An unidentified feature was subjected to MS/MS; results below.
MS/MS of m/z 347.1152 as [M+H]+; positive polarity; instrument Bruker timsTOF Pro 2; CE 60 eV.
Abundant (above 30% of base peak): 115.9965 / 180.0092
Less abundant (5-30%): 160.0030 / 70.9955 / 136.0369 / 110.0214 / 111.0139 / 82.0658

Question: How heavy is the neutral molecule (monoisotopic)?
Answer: 346.1075
Question: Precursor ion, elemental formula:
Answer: C14H18F3N4OS+
Question: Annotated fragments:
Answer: 180.0092 C6H5F3NS+, 160.0030 C6H4F2NS+, 82.0658 C5H8N+
Question: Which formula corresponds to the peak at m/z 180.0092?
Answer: C6H5F3NS+
Question: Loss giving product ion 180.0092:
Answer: C8H13N3O
Question: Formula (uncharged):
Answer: C14H17F3N4OS
Question: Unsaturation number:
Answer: 7
Question: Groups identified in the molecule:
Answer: tertiary amine; piperidine; thiazole; trifluoromethyl
Question: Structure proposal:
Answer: c1(C2CCN(Cc3cnc(CC(F)(F)F)s3)CC2)nc(C)no1
